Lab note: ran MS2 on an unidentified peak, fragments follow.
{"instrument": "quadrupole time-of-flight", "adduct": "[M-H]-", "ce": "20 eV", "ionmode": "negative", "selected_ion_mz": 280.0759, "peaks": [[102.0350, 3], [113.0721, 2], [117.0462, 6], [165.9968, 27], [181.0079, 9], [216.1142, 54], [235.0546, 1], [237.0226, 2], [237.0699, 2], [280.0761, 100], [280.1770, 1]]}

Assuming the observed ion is [M-H]-, M is 280.0759 + 1.0073 = 281.0832 Da.
10 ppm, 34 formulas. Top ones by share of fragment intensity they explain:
C12H15N3O3S -0.8 ppm, 98%
C6H14F3N3O6 -1.0 ppm, 37%
C7H16ClN7OS +2.2 ppm, 12%
C12H12F5NO -2.6 ppm, 12%
C7H10F3N7O2 -5.8 ppm, 12%
Most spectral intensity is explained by C12H15N3O3S; it sits at -0.8 ppm with RDBE 7.
Subformula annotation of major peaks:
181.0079 C7H5N2O2S-, loss of C5H9NO
165.9968 C7H4NO2S-, loss of C5H10N2O
Fragments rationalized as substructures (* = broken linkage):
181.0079 *NS(=O)(=O)c1cccc(C#N)c1
165.9968 *S(=O)(=O)c1cccc(C#N)c1
Hence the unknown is O=S(=O)(NC(C(N)=O)C(C)C)c1cccc(C#N)c1, corresponding to C12H15N3O3S.
